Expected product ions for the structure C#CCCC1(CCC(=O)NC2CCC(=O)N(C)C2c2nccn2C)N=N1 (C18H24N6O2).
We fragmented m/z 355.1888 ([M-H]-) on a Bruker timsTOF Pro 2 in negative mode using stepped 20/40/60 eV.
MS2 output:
**large (above 30% of base peak)** 136.076, 164.083
**medium (5-30%)** 93.070, 96.045, 146.073, 147.055, 355.193
**small (below 5%)** 66.035, 82.029, 131.059, 147.068, 160.085, 165.091
Ion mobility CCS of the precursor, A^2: 195.9
